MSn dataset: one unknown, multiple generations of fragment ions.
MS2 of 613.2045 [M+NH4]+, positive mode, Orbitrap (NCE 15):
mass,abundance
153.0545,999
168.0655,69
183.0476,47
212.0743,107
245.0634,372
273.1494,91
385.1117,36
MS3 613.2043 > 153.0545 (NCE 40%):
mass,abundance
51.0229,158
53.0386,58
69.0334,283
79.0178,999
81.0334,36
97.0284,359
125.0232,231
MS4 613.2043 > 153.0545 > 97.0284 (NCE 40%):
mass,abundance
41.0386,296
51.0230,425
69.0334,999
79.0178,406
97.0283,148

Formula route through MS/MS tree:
C31H37N2O7S2+ -(C23H28N2O4S2)-> C8H9O3+ -(C3H4O)-> C5H5O2+
1. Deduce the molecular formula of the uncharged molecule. C31H33NO7S2
2. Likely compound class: Biphenyls and derivatives
3. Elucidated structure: CCOC(=O)c1ccc(CN(Cc2ccc(-c3cccc(S(C)(=O)=O)c3)cc2)S(=O)(=O)c2c(C)cc(C)cc2C)o1
